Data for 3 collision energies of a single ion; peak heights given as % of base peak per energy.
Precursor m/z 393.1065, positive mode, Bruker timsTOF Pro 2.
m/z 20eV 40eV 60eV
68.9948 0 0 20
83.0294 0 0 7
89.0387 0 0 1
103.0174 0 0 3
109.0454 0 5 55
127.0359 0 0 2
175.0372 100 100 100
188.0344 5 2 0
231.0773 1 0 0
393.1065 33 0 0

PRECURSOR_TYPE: [M+H]+
Which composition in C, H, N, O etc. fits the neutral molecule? C19H15F3N2O4
Q: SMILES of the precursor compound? CN(Cc1ccc(OC(F)(F)F)cc1)C(=O)c1ccc2c(c1)C(=O)N(C)C2=O
